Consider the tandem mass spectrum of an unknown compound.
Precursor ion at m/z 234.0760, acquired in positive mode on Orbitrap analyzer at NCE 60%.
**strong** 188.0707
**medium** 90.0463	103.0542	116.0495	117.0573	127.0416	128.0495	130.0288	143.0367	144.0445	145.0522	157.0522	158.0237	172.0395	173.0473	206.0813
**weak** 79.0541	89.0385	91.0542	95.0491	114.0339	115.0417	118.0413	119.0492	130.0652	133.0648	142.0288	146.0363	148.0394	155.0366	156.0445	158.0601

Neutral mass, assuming [M+H]+: 234.0760 - 1.0073 = 233.0687 Da.
Got 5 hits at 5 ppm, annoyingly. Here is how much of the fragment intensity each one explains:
C12H11NO4 -0.4 ppm, 100%
C10H13F2NOS +0.6 ppm, 21%
C6H12N5O3P +4.1 ppm, 62%
Fragment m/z 188.0707 (C11H10NO2+) is derivable from C12H11NO4 only; C6H12N5O3P lacks the atoms for it.
Result: C12H11NO4 explains the most MS/MS signal at -0.4 ppm, RDBE 8.
MS2 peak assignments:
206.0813 C11H12NO3+, loss of carbon monoxide (CO)
188.0707 C11H10NO2+, loss of formic acid (or H2O + CO) (CH2O2)
173.0473 C10H7NO2+, loss of C2H5O2
172.0395 C10H6NO2+, loss of C2H6O2
158.0237 C9H4NO2+, loss of C3H8O2
157.0522 C10H7NO+, loss of C2H5O3
145.0522 C9H7NO+, loss of C3H5O3
Fragment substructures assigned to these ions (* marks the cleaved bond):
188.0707 *c1ccc2cc(OC)c(OC)cc2n1
The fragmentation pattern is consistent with COc1cc2ccc(C(=O)O)nc2cc1OC, formula C12H11NO4.
